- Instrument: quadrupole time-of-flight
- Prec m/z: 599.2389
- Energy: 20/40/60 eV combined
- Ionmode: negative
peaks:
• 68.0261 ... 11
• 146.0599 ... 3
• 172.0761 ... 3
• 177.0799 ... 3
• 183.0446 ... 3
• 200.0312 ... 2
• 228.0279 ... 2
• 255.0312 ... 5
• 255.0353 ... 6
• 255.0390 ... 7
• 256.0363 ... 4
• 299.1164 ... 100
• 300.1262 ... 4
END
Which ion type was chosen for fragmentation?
[2M-H]-
Determine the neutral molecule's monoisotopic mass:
300.1222
Q: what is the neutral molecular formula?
C15H16N4O3
Give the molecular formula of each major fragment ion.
299.1164 C15H15N4O3-, 172.0761 C11H10NO-, 68.0261 C2H2N3-
Present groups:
carboxylic acid, amide, benzene ring, pyrrolidine
Compound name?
3-{2-[(1H-1,2,4-triazol-1-yl)methyl]pyrrolidine-1-carbonyl}benzoic acid
Compound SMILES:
C1CC(Cn2cncn2)N(C(=O)c2cccc(C(=O)O)c2)C1
